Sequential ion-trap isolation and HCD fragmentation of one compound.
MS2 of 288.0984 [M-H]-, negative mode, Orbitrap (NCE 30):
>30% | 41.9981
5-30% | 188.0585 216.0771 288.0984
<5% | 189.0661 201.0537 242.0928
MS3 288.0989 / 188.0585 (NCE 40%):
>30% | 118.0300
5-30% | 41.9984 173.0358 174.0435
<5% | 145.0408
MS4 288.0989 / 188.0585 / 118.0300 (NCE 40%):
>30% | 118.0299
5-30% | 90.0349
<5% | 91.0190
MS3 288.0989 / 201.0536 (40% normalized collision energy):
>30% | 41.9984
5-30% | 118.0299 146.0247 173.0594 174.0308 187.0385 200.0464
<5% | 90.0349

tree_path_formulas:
C14H14N3O4-, minus C4H6NO2 gives C10H8N2O2-
C14H14N3O4-, minus C4H7O2 gives C10H7N3O2-
Q: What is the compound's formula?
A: C14H15N3O4
Q: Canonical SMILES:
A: COc1cccc(-c2noc(N3CCCC3C(=O)O)n2)c1
